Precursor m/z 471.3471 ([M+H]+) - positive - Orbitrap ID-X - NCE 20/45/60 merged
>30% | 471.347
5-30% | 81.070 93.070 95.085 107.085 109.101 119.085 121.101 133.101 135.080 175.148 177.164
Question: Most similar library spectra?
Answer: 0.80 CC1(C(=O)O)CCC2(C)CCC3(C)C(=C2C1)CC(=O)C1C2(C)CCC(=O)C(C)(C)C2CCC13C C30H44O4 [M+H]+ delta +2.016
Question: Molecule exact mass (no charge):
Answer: 470.3396
Question: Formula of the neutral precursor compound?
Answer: C30H46O4
Question: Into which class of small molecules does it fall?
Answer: Lipids and lipid-like molecules > Prenol lipids > Triterpenoids
Question: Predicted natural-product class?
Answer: Terpenoids > Triterpenoids > Oleanane triterpenoids
Question: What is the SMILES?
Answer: CC1(C(=O)O)CCC2(C)CCC3(C)C(=CC(=O)C4C5(C)CCC(O)C(C)(C)C5CCC43C)C2C1
Question: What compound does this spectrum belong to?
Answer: 18alpha-Glycyrrhetic acid
Question: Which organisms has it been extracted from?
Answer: Glycyrrhiza uralensis, Glycyrrhiza glabra, Glycyrrhiza inflata
